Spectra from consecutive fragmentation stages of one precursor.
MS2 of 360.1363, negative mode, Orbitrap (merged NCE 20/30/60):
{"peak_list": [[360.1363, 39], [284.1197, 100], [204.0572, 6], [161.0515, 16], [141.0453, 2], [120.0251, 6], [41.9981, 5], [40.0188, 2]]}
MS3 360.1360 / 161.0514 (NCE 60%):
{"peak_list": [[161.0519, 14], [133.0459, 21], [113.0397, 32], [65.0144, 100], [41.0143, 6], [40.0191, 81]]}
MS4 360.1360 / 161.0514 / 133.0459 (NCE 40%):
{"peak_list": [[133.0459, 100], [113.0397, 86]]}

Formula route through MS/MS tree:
C18H19FN3O4-, minus C9H13NO4 gives C9H6FN2-, minus N2 gives C9H6F-
1. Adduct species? [M-H]-
2. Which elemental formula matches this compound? C18H20FN3O4
3. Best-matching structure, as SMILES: COCC1(C(=O)O)CCN(C(=O)c2cc(-c3ccc(F)cc3)n[nH]2)CC1
